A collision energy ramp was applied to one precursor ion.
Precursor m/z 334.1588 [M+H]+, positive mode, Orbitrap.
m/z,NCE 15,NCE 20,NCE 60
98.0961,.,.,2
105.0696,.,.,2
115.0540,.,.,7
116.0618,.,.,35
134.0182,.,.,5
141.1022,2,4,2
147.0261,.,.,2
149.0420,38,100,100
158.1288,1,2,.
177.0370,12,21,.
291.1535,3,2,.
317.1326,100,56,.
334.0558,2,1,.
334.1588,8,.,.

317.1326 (C17H21N2O2S+) dominates at low energy and 149.0420 (C9H9S+) at high energy.
Fragments	317.1326 C17H21N2O2S+; 177.0370 C10H9OS+; 149.0420 C9H9S+; 116.0618 C9H8+
Formula	C17H23N3O2S
Smiles	C1(CNC(N)=O)CCCN(C(=O)C2CCSc3ccccc32)C1
